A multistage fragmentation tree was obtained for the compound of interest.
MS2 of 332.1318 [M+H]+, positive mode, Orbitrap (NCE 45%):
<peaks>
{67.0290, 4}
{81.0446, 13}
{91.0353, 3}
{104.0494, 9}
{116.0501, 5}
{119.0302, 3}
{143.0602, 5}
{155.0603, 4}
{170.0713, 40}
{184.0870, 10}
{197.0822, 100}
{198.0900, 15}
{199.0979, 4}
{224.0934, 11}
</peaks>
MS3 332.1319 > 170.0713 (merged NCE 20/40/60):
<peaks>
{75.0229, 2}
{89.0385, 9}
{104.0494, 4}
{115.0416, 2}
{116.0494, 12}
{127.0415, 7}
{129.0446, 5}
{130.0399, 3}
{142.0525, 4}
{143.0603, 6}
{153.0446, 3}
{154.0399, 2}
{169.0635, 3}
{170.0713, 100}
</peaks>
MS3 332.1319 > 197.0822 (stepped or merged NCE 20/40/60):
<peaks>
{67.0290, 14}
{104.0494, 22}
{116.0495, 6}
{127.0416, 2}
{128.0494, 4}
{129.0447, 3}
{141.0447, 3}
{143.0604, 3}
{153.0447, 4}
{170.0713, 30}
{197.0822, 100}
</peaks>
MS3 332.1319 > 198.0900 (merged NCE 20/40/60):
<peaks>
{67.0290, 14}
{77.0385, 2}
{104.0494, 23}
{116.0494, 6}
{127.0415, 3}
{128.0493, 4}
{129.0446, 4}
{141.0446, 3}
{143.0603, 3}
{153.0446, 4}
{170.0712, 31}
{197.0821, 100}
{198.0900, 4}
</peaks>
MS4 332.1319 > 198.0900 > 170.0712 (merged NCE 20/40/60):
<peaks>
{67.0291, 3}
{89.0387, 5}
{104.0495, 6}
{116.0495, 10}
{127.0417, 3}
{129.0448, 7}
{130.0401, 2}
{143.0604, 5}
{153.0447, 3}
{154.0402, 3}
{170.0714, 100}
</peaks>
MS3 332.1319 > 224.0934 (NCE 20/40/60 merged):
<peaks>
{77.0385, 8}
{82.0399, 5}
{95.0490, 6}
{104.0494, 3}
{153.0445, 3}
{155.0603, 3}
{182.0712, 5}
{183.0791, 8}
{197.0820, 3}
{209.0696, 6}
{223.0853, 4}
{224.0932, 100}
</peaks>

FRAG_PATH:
C16H16F2N5O+ -(C5H7F2NO)-> C11H9N4+
C16H16F2N5O+ -(C5H6F2NO)-> C11H10N4+ -(CH2N)-> C10H8N3+
C16H16F2N5O+ -(C4H6F2O)-> C12H10N5+
FORMULA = C16H15F2N5O
SMILES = Cn1nc(-c2ccccc2)c2c(NC(=O)C3CC3C(F)F)[nH]nc21
